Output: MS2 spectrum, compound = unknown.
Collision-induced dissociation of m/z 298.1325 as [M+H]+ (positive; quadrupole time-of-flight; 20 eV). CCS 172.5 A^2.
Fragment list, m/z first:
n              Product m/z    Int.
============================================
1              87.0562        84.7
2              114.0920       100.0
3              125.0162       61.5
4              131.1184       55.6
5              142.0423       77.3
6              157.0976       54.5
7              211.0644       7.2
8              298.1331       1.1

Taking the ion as [M+H]+, the neutral mass is 298.1325 - 1.0073 = 297.1252 Da.
Taking C14H20ClN3O2 from the 28 candidates at 10 ppm (+2.8 ppm error, RDBE 6).
Fragment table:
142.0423 C7H9ClN+, loss of C7H12N2O2
131.1184 C6H15N2O+, loss of C8H6ClNO
125.0162 C7H6Cl+, loss of C7H15N3O2; chlorobenzyl
114.0920 C6H12NO+, loss of C8H9ClN2O
87.0562 C3H7N2O+, loss of C11H14ClNO
Candidate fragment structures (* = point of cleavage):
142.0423 *NCc1ccccc1Cl
131.1184 *NCCNC(=O)C(C)C
125.0162 *Cc1ccccc1Cl
114.0920 *CCNC(=O)C(C)C
Confirmed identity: N-[2-({[(2-chlorophenyl)methyl]carbamoyl}amino)ethyl]-2-methylpropanamide, C14H20ClN3O2, CC(C)C(=O)NCCNC(=O)NCc1ccccc1Cl
